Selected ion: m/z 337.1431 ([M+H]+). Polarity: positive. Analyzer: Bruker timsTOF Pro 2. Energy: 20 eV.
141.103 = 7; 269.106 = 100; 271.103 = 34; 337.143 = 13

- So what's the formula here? C16H21ClN4O2
- Calculated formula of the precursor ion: C16H22ClN4O2+
- What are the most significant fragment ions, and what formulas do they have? 269.106 C13H18ClN2O2+, 141.103 C7H13N2O+
- Resolved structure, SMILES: CC(Cn1ccnc1)NC(=O)NCC(C)Oc1ccccc1Cl
- What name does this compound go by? 1-[2-(2-chlorophenoxy)propyl]-3-[1-(1H-imidazol-1-yl)propan-2-yl]urea
